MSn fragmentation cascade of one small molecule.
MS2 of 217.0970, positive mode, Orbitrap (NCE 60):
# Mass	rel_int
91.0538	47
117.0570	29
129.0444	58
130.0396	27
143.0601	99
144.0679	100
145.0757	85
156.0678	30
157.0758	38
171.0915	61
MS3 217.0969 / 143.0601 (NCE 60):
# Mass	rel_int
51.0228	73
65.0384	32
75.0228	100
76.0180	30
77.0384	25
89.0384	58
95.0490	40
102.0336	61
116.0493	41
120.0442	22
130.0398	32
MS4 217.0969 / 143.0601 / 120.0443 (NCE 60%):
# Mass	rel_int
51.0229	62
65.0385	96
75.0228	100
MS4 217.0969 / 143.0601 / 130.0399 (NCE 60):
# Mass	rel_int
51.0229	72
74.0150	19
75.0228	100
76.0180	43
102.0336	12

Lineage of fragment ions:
C12H13N2O2+, minus C3H6O2 gives C9H7N2+
{"adduct": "[M+H]+", "formula": "C12H12N2O2", "smiles": "CC(Cc1cnc2ccccc2n1)C(=O)O"}
